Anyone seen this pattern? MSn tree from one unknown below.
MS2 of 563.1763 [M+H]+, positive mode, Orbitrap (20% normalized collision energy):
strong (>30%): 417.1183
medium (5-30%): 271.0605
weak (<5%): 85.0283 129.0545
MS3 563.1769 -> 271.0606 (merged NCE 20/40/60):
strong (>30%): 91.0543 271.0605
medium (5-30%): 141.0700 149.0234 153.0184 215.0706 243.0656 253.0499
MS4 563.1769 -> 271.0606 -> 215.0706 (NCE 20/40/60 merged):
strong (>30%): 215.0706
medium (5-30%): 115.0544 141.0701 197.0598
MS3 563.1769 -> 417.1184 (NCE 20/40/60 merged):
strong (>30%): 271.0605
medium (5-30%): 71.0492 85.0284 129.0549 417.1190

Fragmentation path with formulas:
C27H31O13+ -(C12H20O8)-> C15H11O5+ -(C2O2)-> C13H11O3+
C27H31O13+ -(C6H10O4)-> C21H21O9+
What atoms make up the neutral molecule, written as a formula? C27H30O13
Natural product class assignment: Shikimates and Phenylpropanoids / Isoflavonoids
Please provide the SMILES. CC1OC(Oc2ccc(-c3coc4cc(OC5OC(C)C(O)C(O)C5O)cc(O)c4c3=O)cc2)C(O)C(O)C1O
Common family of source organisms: Streptomycetaceae
